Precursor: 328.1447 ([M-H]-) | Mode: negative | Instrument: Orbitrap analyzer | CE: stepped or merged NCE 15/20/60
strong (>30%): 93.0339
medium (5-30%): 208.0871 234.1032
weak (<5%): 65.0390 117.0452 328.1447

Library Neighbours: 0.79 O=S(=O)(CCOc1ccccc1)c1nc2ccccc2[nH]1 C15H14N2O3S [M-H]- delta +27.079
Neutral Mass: 329.1528
Formula: C21H19N3O
Groups: aniline nitrogen, benzene ring, imidazole
Smiles: c1ccccc1Nc1nc2ccccc2n1CCOc1ccccc1
